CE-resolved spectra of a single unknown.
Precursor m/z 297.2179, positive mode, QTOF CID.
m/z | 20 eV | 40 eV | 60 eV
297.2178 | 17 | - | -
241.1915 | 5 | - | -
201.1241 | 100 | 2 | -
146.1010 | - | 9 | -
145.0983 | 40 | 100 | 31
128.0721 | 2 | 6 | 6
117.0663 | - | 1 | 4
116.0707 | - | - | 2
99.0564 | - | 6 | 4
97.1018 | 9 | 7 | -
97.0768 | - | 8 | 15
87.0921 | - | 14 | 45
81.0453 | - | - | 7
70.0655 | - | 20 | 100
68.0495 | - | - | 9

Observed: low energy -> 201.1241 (C9H17N2O3+) base peak; high energy -> 70.0655 (C4H8N+) base peak.
Adduct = [M+H]+
Fragments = 201.1241 C9H17N2O3+, 145.0983 C6H13N2O2+, 97.0768 C5H9N2+, 87.0921 C4H11N2+, 70.0655 C4H8N+
Formula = C16H28N2O3
Smiles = CCC(=O)N1CCC(NC(=O)COC2CCCC(C)C2)C1
